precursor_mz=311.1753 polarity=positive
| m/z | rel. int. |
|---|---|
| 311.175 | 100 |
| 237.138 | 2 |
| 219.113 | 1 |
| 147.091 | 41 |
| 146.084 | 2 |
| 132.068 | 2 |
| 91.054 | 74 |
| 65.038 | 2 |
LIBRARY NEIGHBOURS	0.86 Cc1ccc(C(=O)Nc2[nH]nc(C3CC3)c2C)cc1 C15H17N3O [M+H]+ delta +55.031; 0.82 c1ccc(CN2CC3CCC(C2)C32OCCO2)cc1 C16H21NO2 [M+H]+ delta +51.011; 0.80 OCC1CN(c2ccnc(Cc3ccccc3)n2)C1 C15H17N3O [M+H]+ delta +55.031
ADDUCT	[M+H]+
FORMULA	C19H22N2O2
PRECURSOR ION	C19H23N2O2+
FRAGMENTS	147.091 C9H11N2+; 91.054 C7H7+
SMILES	Cc1cc2ncn(CC(O)COCc3ccccc3)c2cc1C
INSTRUMENT	Orbitrap ID-X
COLLISION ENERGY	merged NCE 20/45/60
